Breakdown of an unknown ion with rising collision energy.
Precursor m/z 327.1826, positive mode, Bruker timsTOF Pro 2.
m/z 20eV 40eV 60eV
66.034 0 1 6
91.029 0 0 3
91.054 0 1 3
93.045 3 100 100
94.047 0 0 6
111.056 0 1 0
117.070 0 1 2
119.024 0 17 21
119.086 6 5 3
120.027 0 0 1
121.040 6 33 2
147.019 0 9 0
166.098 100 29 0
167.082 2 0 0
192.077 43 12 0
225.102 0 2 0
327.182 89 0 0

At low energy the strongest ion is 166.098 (C8H12N3O+), but at high energy 93.045 (C5H5N2+) outgrows it.
- What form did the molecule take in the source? [M+H]+
- Predicted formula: C18H22N4O2
- Structure, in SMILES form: CCc1ccccc1CNC(=O)Nc1ccnc(C(=O)N(C)C)c1
